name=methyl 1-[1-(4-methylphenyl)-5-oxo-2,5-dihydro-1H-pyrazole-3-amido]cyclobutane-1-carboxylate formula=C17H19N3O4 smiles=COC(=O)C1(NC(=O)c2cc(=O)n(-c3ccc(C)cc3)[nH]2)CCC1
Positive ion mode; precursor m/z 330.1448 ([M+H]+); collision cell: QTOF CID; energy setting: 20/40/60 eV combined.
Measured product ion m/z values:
intense [> 30 %]: [201.067 [C11H9N2O2+] / 270.125 [C15H16N3O2+]]
moderate [5–30 %]: [77.039 [C6H5+] / 79.055 [C6H7+] / 130.066 / 146.061]
faint [≤ 5 %]: [91.055 [C7H7+] / 103.055 / 106.066 / 113.061 [C6H9O2+] / 118.066 / 130.053 [C8H6N2+] / 158.048 [C9H6N2O+] / 298.119 [C16H16N3O3+] / 330.145 [C17H20N3O4+]]
Ion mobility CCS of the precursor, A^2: 181.8
